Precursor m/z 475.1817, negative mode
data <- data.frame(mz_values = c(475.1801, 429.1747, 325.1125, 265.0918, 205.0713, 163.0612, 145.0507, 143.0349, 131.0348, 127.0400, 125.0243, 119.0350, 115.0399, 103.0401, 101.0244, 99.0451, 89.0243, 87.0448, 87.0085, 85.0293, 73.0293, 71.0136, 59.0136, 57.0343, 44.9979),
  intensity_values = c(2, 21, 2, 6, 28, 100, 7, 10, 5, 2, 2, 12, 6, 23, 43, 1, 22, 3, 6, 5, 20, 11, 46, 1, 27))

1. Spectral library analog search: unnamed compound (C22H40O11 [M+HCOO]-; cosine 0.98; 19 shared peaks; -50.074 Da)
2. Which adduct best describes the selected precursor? [M+HCOO]-
3. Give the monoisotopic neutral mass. 430.1839
4. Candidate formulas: C14H31FN6O4S2 (+0.6 ppm), C20H30O10 (-0.9 ppm), C14H29ClF2N8OS (-1.5 ppm), C21H31FO6S (+2.2 ppm); 75 CHNOPSFCl formulas within 5 ppm
5. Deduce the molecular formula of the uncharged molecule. C20H30O10
6. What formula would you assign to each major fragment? 205.0713 C8H13O6-; 163.0612 C6H11O5-; 101.0244 C4H5O3-; 59.0136 C2H3O2-; 44.9979 CHO2-
7. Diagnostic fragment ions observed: 59.0136 = acetate or sugar cross-ring ion
8. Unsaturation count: 6
9. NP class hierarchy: Shikimates and Phenylpropanoids > Phenylethanoids (C6-C2) > Phenylethanoids
10. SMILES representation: CC1OC(OCC2OC(OCCc3ccccc3)C(O)C(O)C2O)C(O)C(O)C1O
11. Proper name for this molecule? 2-Phenylethyl D-rutinoside
12. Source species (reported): Atractylodes lancea, Atractylodes japonica
13. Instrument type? Orbitrap ID-X
14. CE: merged NCE 20/30/60
